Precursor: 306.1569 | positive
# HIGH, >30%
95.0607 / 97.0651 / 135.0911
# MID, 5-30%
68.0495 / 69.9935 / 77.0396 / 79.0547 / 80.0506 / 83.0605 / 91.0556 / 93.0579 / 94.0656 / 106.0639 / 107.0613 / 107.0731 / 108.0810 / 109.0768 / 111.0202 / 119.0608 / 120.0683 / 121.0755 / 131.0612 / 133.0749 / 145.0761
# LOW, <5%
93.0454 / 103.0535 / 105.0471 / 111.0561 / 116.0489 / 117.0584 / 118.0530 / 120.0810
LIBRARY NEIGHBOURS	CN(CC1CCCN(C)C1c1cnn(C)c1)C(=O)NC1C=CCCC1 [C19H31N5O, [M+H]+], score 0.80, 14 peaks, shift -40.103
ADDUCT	[M+H]+
FORMULA	C14H19N5O3
FRAGMENTS	135.0911 C8H11N2+; 97.0651 C6H9O+; 95.0607 C5H7N2+; 94.0656 C6H8N+; 77.0396 C6H5+
SMILES	Cc1nonc1C(=O)NCC1CCCOC1c1cnn(C)c1
INSTRUMENT	Bruker timsTOF Pro 2
COLLISION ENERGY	60 eV
CCS	174.7
